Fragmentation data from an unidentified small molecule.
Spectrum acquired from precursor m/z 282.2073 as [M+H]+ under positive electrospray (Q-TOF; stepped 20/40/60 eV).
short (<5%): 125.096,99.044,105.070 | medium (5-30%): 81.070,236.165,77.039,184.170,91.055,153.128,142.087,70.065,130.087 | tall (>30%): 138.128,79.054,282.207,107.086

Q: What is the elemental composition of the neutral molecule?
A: C16H27NO3
Q: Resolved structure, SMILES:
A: CCOC1CC(N(C)C(=O)C2CCOC2)C12CCCC2
